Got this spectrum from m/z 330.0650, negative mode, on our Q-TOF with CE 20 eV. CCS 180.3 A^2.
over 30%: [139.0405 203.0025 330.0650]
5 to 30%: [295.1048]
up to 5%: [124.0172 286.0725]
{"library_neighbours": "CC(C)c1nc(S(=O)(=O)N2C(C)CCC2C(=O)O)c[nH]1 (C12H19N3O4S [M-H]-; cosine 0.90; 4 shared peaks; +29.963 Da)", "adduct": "[M-H]-", "neutral_mass": "331.0726", "formula": "C13H17NO7S", "smiles": "COC(=O)c1cc(S(=O)(=O)N2CCCCC2C(=O)O)oc1C"}
